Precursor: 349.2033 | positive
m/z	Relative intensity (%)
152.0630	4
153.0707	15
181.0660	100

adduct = [M+H]+
formula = C21H24N4O
precursor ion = C21H25N4O+
smiles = CN(C)C(CNC(=O)c1ccc(-c2ccccc2)cc1)c1cnn(C)c1
name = N-[2-(dimethylamino)-2-(1-methyl-1H-pyrazol-4-yl)ethyl]-[1,1'-biphenyl]-4-carboxamide
instrument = Bruker timsTOF Pro 2
collision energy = 40 eV
ccs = 195.9
